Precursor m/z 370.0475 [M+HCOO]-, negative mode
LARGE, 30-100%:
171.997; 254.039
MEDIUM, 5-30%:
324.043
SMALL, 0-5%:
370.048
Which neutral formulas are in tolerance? C13H12ClF4NO2 (+0.1 ppm), C13H21Cl2NS2 (+0.2 ppm), C10H9FN7O3P (+1.4 ppm), C7H7F4N9S (+3.6 ppm), C14H16ClN3S2 (+5.8 ppm); 83 CHNOPSFCl formulas within 10 ppm
Suggest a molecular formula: C13H12ClF4NO2
Q: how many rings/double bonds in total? 6
Name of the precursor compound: 1-(3-chloro-4-fluorobenzoyl)-4-(trifluoromethyl)piperidin-4-ol
Annotated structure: O=C(c1ccc(F)c(Cl)c1)N1CCC(O)(C(F)(F)F)CC1
Instrument: Bruker timsTOF Pro 2
Energy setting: 20 eV
Collision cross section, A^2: 175.1
